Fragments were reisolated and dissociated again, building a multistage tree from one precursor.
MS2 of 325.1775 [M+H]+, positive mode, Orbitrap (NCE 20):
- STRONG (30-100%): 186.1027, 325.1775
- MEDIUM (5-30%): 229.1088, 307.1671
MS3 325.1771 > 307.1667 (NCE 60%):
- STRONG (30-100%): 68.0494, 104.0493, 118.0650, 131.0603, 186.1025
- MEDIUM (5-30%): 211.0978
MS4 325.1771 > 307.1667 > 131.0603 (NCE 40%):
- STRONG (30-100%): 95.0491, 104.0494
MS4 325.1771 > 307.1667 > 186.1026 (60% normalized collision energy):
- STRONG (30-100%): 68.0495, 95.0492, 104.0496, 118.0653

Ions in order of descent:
C17H21N6O+ -(H2O)-> C17H19N6+ -(C6H7N3)-> C11H12N3+
{"formula": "C17H20N6O", "smiles": "Cc1cc(C(=O)NCCc2nnc(-c3ccccc3)n2C)n(C)n1"}
